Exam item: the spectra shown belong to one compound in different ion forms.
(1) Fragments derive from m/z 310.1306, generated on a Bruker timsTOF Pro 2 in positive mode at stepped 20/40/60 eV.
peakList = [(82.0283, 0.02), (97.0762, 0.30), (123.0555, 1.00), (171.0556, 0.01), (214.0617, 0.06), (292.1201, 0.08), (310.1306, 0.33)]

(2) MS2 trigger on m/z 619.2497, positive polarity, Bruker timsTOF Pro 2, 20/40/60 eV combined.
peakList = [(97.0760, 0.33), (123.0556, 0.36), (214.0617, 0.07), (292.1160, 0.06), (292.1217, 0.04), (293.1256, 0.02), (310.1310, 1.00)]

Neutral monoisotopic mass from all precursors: 309.1233 from 310.1306 as [M+H]+; 309.1212 from 619.2497 as [2M+H]+.
formula: C16H15N5O2
fragments: from the [2M+H]+ precursor, 310.1310 C16H16N5O2+; 292.1217 C16H14N5O+; 214.0617 C11H8N3O2+; 123.0556 C6H7N2O+; 97.0760 C5H9N2+
smiles: Cc1nn(C)cc1C(=O)Nc1cccc(Oc2cccnn2)c1
